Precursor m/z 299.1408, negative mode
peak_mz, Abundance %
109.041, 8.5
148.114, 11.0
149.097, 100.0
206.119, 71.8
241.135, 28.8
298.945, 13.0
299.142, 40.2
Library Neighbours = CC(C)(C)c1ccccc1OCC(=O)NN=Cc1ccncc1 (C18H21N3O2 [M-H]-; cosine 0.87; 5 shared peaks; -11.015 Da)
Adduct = [M-H]-
Formula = C17H20N2O3
Precursor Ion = C17H19N2O3-
Fragments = 241.135 C15H17N2O-; 206.119 C12H16NO2-; 149.097 C10H13O-; 148.114 C10H14N-; 109.041 C5H5N2O-
Smiles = CCCCc1ccc(OCC(=O)NN=Cc2ccco2)cc1
Instrument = Orbitrap ID-X
Collision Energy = NCE 20%
